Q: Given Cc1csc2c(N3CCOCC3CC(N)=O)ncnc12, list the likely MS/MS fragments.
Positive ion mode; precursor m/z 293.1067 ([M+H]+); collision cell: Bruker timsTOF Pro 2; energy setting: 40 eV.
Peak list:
149.018   128; 165.037   141; 165.049   623; 178.047   174; 190.045   114; 192.060   1000; 234.071   507; 293.108   183
Ion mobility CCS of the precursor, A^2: 161.4
